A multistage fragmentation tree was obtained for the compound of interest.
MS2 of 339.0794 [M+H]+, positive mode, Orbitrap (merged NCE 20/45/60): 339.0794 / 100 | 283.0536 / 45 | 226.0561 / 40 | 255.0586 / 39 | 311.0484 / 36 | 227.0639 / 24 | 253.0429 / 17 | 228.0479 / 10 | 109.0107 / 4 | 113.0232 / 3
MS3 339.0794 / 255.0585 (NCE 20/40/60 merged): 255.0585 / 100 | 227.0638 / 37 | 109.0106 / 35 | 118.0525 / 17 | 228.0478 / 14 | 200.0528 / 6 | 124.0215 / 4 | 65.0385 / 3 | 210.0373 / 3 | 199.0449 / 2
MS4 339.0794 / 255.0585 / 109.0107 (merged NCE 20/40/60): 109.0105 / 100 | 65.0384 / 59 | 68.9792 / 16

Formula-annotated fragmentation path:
C18H15N2O3S+, minus C4H4O2 gives C14H11N2OS+
{"formula": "C18H14N2O3S", "smiles": "O=C(Nc1ccc(-c2nc3ccccc3s2)cc1)C1=COCCO1"}
